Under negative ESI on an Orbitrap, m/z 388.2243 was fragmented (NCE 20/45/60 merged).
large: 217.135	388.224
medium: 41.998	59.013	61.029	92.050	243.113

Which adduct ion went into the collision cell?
[M-H]-
MolecularFormula:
C21H31N3O4
Annotate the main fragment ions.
217.135 C13H17N2O-; 59.013 C2H3O2-; 41.998 CNO-
Translate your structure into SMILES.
O=C(Nc1ccc(C(=O)N2CCCCCC2)cc1)N1CCC(OCCO)CC1
